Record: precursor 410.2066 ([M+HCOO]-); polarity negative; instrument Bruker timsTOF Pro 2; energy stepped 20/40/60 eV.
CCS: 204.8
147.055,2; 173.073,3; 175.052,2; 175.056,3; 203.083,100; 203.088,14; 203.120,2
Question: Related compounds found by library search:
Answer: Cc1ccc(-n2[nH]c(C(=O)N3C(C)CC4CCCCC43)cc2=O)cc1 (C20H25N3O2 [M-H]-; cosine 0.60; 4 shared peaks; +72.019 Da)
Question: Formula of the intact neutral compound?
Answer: C22H27N3O2
Question: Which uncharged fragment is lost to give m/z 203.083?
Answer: C12H17NO2
Question: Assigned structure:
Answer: CCC(C)c1ccccc1N1CC(C(=O)NCc2ccc(C)nc2)CC1=O
